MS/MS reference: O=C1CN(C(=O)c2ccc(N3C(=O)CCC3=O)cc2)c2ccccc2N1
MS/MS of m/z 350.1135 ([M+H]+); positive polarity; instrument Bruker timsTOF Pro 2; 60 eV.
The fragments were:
dominant [over 30%] at m/z 104.0499	120.0451	132.0449	202.0515.
intermediate [5 to 30%] at m/z 92.0501	118.0662	121.0293	146.0249	146.0603	174.0555.
minor [up to 5%] at m/z 65.0391	78.0343	90.0349	91.0549	93.0348	105.0345	117.0574.
Collision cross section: 185.9
